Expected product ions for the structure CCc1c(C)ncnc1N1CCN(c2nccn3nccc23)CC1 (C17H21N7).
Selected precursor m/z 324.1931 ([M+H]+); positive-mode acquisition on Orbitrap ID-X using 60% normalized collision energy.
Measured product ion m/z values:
    (187.0976 1000)
    (164.1180 326)
    (161.0820 86)
    (160.0868 27)
    (159.0662 30)
    (149.0945 67)
    (136.0504 62)
    (134.0711 100)
